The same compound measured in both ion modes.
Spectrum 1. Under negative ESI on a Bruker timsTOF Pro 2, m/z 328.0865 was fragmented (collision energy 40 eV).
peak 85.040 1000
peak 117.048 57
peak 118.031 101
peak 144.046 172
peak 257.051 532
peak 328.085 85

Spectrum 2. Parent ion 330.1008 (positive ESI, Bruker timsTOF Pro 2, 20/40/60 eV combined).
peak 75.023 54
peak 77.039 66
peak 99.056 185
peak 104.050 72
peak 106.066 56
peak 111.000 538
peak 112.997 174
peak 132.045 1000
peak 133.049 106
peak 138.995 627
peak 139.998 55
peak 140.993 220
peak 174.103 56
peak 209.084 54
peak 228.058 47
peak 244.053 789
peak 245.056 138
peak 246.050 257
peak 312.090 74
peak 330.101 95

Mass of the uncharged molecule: 329.0938 from 328.0865 as [M-H]-, 329.0935 from 330.1008 as [M+H]+.
Formula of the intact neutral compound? C17H16ClN3O2
Write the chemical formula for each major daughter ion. from the [M+H]+ precursor, 244.053 C14H11ClNO+, 138.995 C7H4ClO+, 132.045 C8H6NO+, 111.000 C6H4Cl+, 99.056 C4H7N2O+
Structure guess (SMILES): O=C(Nc1ccccc1CN1CCNC1=O)c1cccc(Cl)c1
